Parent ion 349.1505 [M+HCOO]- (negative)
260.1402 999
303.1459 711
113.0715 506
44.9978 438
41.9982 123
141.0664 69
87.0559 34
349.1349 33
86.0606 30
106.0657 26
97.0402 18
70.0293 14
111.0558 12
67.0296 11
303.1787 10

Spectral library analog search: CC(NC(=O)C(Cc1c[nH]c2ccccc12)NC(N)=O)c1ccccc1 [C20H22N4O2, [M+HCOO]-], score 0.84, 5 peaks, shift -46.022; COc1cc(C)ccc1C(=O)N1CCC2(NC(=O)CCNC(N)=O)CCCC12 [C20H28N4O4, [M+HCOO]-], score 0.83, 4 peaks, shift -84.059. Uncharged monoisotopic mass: 304.1535. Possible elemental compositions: C14H24O7 (+0.3 ppm), C9H21N8O2P (-0.7 ppm), C15H28O2S2 (-2.5 ppm), C15H20N4O3 (-4.1 ppm); 13 CHNOPSFCl formulas within 5 ppm. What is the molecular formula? C15H20N4O3. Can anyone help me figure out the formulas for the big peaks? 303.1459 C15H19N4O3-, 260.1402 C14H18N3O2-, 141.0664 C6H9N2O2-, 113.0715 C5H9N2O-, 87.0559 C3H7N2O-, 86.0606 C4H8NO-, 41.9982 CNO-. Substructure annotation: amide; lactam; urea; benzene ring. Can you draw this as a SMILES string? N1(c2ccc(C)cc2)CCC(NC(=O)C(C)NC(N)=O)C1=O. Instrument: Orbitrap ID-X. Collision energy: merged NCE 15/20/60.
